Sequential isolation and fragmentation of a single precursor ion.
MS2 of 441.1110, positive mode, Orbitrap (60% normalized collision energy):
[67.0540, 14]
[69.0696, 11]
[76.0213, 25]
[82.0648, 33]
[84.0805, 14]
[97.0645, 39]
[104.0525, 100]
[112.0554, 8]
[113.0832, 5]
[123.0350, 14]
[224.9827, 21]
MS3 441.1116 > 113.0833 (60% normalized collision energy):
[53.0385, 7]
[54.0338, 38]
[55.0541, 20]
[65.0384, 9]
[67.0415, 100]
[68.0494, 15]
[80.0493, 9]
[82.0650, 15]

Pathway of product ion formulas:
C17H24F3N2O4S2+ -(C11H13F3NO3S2)-> C6H11NO+
1. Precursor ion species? [M+H]+
2. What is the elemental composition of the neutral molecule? C17H23F3N2O4S2
3. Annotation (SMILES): C1CN(C2(CNS(=O)(=O)c3ccccc3OC(F)(F)F)CCOCC2)CCS1
